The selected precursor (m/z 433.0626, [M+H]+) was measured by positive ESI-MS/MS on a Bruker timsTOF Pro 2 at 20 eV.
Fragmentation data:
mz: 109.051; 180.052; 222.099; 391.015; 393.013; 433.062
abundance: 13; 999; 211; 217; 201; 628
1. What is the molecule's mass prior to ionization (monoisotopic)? 432.0546
2. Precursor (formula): C17H18BrN6O3+
3. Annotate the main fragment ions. 391.015 C14H12BrN6O3+
4. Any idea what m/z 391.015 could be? C14H12BrN6O3+
5. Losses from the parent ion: C3H6 (propene) to 391.015
6. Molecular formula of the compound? C17H17BrN6O3
7. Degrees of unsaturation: 12
8. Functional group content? methoxy, benzene ring, imidazole, pyrimidine, aryl bromide
9. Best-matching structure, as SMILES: c12c(c(=O)[nH]c(=O)n1C)n(C(C)C)c1nnc(-c3cc(Br)ccc3OC)n21
